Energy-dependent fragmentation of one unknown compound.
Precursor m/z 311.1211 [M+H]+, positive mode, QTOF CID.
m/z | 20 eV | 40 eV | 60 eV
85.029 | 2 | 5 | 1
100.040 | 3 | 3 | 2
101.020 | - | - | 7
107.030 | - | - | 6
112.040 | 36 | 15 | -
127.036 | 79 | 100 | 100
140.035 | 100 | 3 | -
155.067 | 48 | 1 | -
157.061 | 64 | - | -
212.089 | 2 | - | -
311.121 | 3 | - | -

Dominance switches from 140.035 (C6H6NO3+) to 127.036 (C7H5F2+) across the collision energy range.
1. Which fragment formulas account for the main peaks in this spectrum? 157.061 C6H9N2O3+, 155.067 C9H9F2+, 140.035 C6H6NO3+, 127.036 C7H5F2+
2. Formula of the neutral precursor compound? C15H16F2N2O3
3. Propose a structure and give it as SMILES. c1(OCC(=O)NC(CC)c2cc(F)ccc2F)cc(C)on1
4. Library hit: N-[1-(2,5-difluorophenyl)propyl]-2-[(5-methyl-1,2-oxazol-3-yl)oxy]acetamide
